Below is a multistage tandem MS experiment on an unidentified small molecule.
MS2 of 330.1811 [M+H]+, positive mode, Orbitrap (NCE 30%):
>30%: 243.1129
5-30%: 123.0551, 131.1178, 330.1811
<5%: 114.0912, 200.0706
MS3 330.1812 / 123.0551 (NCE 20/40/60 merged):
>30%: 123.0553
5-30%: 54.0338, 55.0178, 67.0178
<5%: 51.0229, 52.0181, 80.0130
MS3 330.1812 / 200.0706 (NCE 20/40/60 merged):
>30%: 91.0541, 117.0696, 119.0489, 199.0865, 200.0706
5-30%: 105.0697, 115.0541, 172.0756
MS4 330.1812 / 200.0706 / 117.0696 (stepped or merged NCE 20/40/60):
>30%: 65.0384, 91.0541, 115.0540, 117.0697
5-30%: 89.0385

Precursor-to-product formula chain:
C18H24N3O3+, minus C12H17NO2 gives C6H7N2O+
C18H24N3O3+, minus C6H14N2O gives C12H10NO2+
{"formula": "C18H23N3O3", "smiles": "Cc1ccc(-c2cc(CC(=O)NCCN3CCOCC3)no2)cc1"}
